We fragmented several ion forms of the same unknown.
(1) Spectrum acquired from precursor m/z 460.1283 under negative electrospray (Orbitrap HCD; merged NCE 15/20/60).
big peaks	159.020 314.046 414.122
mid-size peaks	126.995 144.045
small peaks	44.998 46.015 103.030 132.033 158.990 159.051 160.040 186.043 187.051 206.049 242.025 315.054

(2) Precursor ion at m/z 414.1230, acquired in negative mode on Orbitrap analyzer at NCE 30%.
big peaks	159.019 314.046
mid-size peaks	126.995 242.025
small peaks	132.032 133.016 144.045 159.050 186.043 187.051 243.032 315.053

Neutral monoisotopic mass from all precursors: 415.1301 from 460.1283 as [M+HCOO]-, 415.1303 from 414.1230 as [M-H]-.
1. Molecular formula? C21H22ClN3O4
2. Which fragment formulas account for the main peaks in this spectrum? from the [M+HCOO]- precursor, 414.122 C21H21ClN3O4-; 159.020 C8H3N2O2-; 144.045 C9H6NO-; 126.995 C6H4ClO-
3. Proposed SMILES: CC(Oc1ccccc1Cl)C(=O)Nc1ccc2onc(CN3CCOCC3)c2c1
